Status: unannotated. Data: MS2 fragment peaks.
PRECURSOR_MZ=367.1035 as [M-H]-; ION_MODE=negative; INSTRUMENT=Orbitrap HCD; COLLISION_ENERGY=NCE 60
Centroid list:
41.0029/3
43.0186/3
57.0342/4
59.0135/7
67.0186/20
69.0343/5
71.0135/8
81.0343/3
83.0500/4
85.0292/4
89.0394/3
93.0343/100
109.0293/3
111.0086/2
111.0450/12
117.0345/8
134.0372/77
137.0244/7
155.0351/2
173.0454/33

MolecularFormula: C17H20O9
Exam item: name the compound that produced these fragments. 4-Feruloylquinic acid
Propose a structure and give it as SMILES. COc1cc(C=CC(=O)OC2C(O)CC(O)(C(=O)O)CC2O)ccc1O
Found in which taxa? Coffea canephora, Coffea arabica
